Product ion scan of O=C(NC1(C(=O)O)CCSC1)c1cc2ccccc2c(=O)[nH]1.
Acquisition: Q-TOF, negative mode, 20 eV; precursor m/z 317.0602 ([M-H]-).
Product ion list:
dominant, above 30% of base peak: [227.083 [C13H11N2O2-]]
intermediate, 5-30%: [144.046 [C9H6NO-] 239.083 [C14H11N2O2-] 273.070 [C14H13N2O2S-] 317.060 [C15H13N2O4S-]]
Ion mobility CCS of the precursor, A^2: 172.8
